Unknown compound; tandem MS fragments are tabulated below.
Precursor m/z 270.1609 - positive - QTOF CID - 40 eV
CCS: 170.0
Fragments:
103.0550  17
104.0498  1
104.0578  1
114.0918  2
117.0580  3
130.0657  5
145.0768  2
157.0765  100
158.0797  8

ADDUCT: [M+H]+
NEUTRAL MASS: 269.1528
PRECURSOR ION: C16H20N3O+
FRAGMENTS: 157.0765 C10H9N2+
FORMULA: C16H19N3O
RDBE: 9
GROUPS: amide; benzene ring; imidazole
SMILES: O=C(NCc1ncc(-c2ccccc2)[nH]1)C1CCCC1
